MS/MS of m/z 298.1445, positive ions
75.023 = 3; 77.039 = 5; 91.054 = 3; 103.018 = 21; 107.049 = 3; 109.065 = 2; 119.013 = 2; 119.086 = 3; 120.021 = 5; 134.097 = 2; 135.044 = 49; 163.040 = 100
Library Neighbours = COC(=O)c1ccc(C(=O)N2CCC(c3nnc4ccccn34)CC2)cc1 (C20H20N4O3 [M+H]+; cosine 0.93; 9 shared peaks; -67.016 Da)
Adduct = [M+H]+
Formula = C18H19NO3
Smiles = CCc1cccc(C)c1NC(=O)c1ccc(C(=O)OC)cc1
Instrument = Bruker timsTOF Pro 2
Collision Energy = 40 eV
Ccs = 173.1
